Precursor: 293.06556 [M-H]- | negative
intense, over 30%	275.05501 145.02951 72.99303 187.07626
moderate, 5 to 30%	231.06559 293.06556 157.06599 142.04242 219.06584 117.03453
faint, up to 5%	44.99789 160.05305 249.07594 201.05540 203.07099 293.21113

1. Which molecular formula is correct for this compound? C14H14O7
2. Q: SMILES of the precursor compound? COc1cc(OC)c2c(=O)oc(CC(O)C(=O)O)cc2c1
3. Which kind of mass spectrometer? Orbitrap ID-X
4. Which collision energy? merged NCE 15/20/60
